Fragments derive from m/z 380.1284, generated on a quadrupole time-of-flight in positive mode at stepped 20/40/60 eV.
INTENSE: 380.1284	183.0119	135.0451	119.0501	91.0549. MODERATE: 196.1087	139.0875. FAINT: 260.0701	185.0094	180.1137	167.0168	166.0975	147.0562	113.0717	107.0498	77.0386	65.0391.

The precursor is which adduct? [M+H]+
Empirical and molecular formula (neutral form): C17H21N3O5S
Annotation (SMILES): c1(S(=O)(=O)N2CCOC(c3nnc(C(C)C)o3)C2)ccc2c(c1)CCO2
